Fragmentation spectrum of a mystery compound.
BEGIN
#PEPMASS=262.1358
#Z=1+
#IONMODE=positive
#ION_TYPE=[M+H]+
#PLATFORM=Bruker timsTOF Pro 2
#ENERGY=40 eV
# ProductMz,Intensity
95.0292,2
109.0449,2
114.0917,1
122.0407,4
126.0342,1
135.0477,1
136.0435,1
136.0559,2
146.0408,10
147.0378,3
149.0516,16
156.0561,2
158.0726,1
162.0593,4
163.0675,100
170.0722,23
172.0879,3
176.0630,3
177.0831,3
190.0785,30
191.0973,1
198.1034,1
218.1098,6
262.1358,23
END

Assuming [M+H]+, what neutral mass results? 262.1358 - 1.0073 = 261.1285 Da.
Filtering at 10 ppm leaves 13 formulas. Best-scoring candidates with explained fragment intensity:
C14H16FN3O +3.0 ppm, 97%
C7H13F2N9 +8.9 ppm, 96%
C9H19N5O2S +9.9 ppm, 80%
Formula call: C14H16FN3O | +3.0 ppm | RDBE 8
How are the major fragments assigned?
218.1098 C12H13FN3+, loss of C2H4O
190.0785 C10H9FN3+, loss of C4H8O
176.0630 C9H7FN3+, loss of C5H10O
149.0516 C8H6FN2+, loss of C6H11NO
147.0378 C8H4FN2+, loss of C6H13NO
Assign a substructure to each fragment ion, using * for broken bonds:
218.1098 *N(CC(*)(C)C)c1ncnc2cccc(F)c12
149.0516 *c1ncnc2cccc(F)c12
147.0378 *c1ncnc2cccc(F)c12
Identified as CC1(C)CN(c2ncnc3cccc(F)c23)CCO1 (molecular formula C14H16FN3O).
